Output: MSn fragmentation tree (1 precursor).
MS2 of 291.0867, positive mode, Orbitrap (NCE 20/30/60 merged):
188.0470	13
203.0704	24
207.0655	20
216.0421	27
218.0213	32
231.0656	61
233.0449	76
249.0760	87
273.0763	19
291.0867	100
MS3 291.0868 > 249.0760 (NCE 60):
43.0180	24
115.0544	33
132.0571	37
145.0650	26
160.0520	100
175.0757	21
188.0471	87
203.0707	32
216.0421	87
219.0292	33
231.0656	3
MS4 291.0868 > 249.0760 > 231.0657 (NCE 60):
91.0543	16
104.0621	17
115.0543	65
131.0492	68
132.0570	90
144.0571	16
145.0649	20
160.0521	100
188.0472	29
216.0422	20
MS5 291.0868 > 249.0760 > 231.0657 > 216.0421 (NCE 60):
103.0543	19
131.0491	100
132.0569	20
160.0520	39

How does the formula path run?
C15H15O6+ -(C2H2O)-> C13H13O5+ -(H2O)-> C13H11O4+ -(CH3)-> C12H8O4+
adduct: [M+H]+
formula: C15H14O6
class: Naphthopyranones
name: O8-Demethylfonsecin B
smiles: COc1cc(O)cc2cc3c(c(O)c12)C(=O)CC(C)(O)O3
main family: Trichocomaceae
